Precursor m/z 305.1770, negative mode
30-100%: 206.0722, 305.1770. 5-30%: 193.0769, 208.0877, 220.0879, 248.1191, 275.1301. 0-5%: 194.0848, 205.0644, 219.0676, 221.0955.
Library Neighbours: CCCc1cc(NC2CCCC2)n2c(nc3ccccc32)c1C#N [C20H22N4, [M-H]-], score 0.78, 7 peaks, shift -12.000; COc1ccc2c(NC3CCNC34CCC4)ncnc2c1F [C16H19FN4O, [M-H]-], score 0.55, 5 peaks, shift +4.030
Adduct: [M-H]-
Neutral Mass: 306.1844
Formula: C19H22N4
Precursor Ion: C19H21N4-
Rdbe: 11
Groups: nitrile, benzene ring, pyridine, imidazole
Smiles: CCCc1cc(NC(C)CC)n2c(nc3ccccc32)c1C#N
Instrument: Orbitrap ID-X, MSn scans merged into one pseudo-MS2
Collision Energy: stepped or merged NCE 20/40/45/60
